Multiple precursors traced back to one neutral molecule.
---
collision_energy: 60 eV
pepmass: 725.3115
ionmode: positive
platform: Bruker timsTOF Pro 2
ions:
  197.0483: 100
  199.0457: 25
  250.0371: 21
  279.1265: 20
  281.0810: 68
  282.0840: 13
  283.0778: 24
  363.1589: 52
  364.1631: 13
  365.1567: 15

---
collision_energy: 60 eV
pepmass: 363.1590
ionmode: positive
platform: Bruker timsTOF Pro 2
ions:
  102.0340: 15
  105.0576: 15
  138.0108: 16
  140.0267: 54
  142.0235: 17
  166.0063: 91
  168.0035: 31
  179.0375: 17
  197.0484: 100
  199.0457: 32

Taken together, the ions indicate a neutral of 362.1521 from 725.3115 as [2M+H]+, 362.1517 from 363.1590 as [M+H]+.
Formula	C18H23ClN4O2
Fragments	from the [M+H]+ precursor, 197.0484 C9H10ClN2O+; 179.0375 C9H8ClN2+; 166.0063 C8H5ClNO+; 140.0267 C7H7ClN+; 138.0108 C7H5ClN+
Smiles	Cc1noc(CNc2ccc(C(=O)N(C)C3CCCCC3)c(Cl)c2)n1
